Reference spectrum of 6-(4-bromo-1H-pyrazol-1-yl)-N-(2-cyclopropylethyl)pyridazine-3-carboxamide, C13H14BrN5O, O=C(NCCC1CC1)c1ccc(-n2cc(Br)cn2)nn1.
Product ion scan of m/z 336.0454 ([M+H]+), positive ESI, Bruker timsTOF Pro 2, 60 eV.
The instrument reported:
large (>30%)	116.9337; 144.9395; 171.9507
medium (5-30%)	77.0129; 92.0244; 116.0366; 117.9291; 143.9451
CCS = 174.1
